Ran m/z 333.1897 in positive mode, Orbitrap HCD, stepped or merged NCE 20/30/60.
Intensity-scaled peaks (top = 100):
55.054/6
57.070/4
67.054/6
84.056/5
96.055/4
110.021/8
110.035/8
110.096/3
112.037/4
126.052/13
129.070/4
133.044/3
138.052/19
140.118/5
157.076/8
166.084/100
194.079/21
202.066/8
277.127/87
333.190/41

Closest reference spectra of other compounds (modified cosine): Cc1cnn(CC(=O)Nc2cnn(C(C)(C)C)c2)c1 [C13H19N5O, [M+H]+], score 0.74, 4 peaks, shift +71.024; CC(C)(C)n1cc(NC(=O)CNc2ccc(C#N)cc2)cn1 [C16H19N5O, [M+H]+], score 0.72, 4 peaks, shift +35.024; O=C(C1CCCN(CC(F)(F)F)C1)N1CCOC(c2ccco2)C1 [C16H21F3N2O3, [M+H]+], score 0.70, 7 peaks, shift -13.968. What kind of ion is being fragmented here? [M+H]+. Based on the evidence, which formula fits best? C15H23F3N4O. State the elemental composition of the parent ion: C15H24F3N4O+. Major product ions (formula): 277.127 C11H16F3N4O+, 194.079 C8H11F3NO+, 166.084 C7H11F3N+. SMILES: C1C(C(=O)Nc2cnn(C(C)(C)C)c2)CCCN1CC(F)(F)F.
